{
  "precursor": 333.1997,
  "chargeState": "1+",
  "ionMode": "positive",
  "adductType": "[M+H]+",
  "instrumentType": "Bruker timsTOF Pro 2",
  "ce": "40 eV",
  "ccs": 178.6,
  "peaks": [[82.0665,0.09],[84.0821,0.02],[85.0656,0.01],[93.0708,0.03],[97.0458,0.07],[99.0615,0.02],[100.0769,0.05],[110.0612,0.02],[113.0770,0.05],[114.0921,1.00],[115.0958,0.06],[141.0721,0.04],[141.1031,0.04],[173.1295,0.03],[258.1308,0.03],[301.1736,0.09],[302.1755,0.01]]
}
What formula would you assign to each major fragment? 301.1736 C15H23F2N2O2+; 114.0921 C6H12NO+; 82.0665 C5H8N+. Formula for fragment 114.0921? C6H12NO+. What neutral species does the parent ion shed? CH4O (methanol) to 301.1736. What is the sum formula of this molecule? C16H26F2N2O3. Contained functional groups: amide; methoxy; pyrrolidine. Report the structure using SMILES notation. O=C(CC1CCC(F)(F)CC1)N1CCCC1(COC)C(=O)NC.
